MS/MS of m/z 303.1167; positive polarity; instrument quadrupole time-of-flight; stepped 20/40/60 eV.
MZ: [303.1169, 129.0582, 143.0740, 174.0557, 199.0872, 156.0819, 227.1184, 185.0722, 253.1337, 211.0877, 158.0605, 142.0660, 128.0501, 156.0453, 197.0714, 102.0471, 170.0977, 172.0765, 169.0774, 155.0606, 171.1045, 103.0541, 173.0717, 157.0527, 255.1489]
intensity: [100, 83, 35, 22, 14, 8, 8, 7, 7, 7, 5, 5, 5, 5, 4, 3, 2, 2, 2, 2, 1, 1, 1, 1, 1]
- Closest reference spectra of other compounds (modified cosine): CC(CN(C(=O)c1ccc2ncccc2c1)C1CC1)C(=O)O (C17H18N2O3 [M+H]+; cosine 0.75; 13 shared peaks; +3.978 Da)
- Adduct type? [M+H]+
- MONOISOTOPIC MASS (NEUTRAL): 302.1089
- Formula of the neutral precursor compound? C16H18N2O2S
- How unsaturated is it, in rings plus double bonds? 9
- What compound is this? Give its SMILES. CC1(C)CN(C(=O)c2ccc3ncccc3c2)CCS1=O
